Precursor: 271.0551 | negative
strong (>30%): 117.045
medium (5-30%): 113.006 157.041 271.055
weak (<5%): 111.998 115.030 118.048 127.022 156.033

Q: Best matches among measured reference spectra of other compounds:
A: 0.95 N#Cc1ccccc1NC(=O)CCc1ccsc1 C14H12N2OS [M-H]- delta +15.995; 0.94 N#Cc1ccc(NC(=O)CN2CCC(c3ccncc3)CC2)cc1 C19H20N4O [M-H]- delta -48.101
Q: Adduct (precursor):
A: [M-H]-
Q: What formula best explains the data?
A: C14H12N2O2S
Q: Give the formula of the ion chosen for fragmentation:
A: C14H11N2O2S-
Q: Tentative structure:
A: Cc1occc1SCC(=O)Nc1ccc(C#N)cc1
Q: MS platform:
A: Bruker timsTOF Pro 2
Q: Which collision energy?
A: 20/40/60 eV combined
Q: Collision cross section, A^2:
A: 162.5
